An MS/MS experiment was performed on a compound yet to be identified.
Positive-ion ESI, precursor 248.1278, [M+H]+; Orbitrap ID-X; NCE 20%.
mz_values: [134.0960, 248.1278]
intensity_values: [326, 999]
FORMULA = C14H17NO3
SMILES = Cc1ccc(N2CC(C(=O)O)CCC2=O)cc1C
